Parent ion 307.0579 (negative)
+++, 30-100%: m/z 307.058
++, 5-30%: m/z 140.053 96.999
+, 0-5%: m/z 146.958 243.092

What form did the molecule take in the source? [M-H]-
Enter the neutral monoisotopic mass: 308.0653
Give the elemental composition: C14H16N2O2S2
Major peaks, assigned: 146.958 C4H3O2S2-
m/z 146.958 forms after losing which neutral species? C10H12N2
Substance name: N-[phenyl(propylamino)methylene]-2-thiophenesulfonamide
Inferred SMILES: CCCN=C(NS(=O)(=O)c1cccs1)c1ccccc1
Which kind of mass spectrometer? Orbitrap ID-X
CE: 20% (normalized)
